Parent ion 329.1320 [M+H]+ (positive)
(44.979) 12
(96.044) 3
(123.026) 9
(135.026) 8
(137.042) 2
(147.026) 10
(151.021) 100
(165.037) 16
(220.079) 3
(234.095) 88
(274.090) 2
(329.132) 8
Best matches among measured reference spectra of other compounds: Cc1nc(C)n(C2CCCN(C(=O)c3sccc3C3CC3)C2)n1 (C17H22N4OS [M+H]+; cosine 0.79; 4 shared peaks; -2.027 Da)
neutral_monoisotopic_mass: 328.1245
Which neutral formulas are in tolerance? C16H14F2N6 (-0.2 ppm), C18H20N2O2S (+0.5 ppm), C13H21ClN6S (+3.1 ppm), C15H18F6O (-4.5 ppm), C11H23ClFN4O2P (+4.9 ppm); 29 CHNOPSFCl formulas within 5 ppm
Top-ranked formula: C18H20N2O2S
Peak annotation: 234.095 C13H16NOS+; 220.079 C12H14NOS+; 165.037 C9H9OS+; 151.021 C8H7OS+; 135.026 C8H7S+; 123.026 C7H7S+; 44.979 CHS+
Functional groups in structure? amide; thioether; benzene ring; pyridine; piperidine
2D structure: CSc1ccccc1C(=O)N1CCCC(Oc2ccncc2)C1
Which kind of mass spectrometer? Orbitrap ID-X
CE: merged NCE 15/20/30/60
